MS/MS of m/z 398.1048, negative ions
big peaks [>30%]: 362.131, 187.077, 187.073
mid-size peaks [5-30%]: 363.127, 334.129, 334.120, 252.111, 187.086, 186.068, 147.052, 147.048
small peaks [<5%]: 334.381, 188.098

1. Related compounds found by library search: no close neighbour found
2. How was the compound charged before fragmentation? [M+Cl]-
3. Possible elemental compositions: C16H21N5O3S (-3.1 ppm), C13H28ClFNO5P (-6.5 ppm), C14H18ClN9O (+8.6 ppm); 89 CHNOPSFCl formulas within 10 ppm
4. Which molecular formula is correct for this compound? C16H21N5O3S
5. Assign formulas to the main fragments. 362.131 C16H20N5O3S-; 147.048 C6H11O2S-
6. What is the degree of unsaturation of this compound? 9
7. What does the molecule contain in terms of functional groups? amide; sulfone; benzene ring
8. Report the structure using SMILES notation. O=C(Cn1cnnn1)Nc1cccc(CS(=O)(=O)C2CCCCC2)c1
9. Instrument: Bruker timsTOF Pro 2
10. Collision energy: 20/40/60 eV combined
11. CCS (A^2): 189.6
